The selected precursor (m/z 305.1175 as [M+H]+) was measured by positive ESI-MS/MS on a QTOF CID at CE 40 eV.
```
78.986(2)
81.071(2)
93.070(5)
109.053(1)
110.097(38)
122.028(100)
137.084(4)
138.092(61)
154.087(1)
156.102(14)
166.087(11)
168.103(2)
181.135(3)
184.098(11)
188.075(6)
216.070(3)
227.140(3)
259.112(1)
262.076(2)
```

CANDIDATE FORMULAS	C12H20N2O5S (+3.1 ppm), C15H17ClN4O (+3.7 ppm), C10H22F2N2O2S2 (+3.8 ppm), C14H21ClO5 (+8.1 ppm); 50 CHNOPSFCl formulas within 10 ppm
FORMULA	C12H20N2O5S
PRECURSOR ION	C12H21N2O5S+
FRAGMENTS	184.098 C9H14NO3+, 156.102 C8H14NO2+, 138.092 C8H12NO+, 122.028 C3H8NO2S+, 110.097 C7H12N+
RDBE	4
SMILES	CN(CC(=O)N1CC2CCCC2(C(=O)O)C1)S(C)(=O)=O
NAME	(3aS,6aR)-2-[2-(N-methylmethanesulfonamido)acetyl]-octahydrocyclopenta[c]pyrrole-3a-carboxylic acid
